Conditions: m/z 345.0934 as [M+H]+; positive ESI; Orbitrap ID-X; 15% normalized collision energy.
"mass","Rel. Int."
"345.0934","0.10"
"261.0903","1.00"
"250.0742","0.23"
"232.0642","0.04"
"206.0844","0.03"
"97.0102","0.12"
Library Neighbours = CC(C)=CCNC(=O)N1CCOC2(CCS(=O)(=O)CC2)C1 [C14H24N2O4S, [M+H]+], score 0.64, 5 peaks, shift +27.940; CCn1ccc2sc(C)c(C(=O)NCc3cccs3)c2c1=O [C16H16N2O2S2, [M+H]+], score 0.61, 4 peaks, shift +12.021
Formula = C14H20N2O4S2
Smiles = O=C(NCc1cccs1)N1CCOC2(CCS(=O)(=O)CC2)C1
